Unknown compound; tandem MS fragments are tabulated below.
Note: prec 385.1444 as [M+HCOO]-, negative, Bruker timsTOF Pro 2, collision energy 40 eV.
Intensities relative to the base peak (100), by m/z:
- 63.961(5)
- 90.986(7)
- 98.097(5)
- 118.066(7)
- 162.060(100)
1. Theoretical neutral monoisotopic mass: 340.1457
2. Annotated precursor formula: C17H25N2O6S-
3. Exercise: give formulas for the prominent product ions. 162.060 C6H12NO2S-; 118.066 C8H8N-; 90.986 C2H3O2S-
4. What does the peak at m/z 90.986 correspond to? C2H3O2S-
5. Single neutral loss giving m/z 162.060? C11H13NO4
6. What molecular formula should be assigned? C16H24N2O4S
7. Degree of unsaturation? 6
8. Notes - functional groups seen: methoxy; urea; benzene ring
9. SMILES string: COC(CNC(=O)N1CCS(=O)(=O)CCC1C)c1ccccc1
